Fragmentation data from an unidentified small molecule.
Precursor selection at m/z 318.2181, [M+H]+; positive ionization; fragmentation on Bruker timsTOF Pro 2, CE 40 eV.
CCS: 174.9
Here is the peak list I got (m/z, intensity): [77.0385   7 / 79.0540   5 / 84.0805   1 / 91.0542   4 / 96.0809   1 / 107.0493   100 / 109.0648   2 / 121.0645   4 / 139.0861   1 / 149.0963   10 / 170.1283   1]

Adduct [M+H]+ -> M = 318.2181 - 1.0073 = 317.2108 Da
12 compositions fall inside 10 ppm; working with C18H27N3O2 (+1.6 ppm; RDBE 7).
Explaining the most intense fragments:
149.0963 C10H13O+, loss of C8H15N3O
107.0493 C7H7O+, loss of C11H21N3O
91.0542 C7H7+, loss of C11H21N3O2; benzyl/tropylium
79.0540 C6H7+, loss of C12H21N3O2
77.0385 C6H5+, loss of C12H23N3O2; phenyl
Spectrum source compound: O=C1NCCN1C1CCCN(Cc2ccccc2OC(C)C)C1, C18H27N3O2.
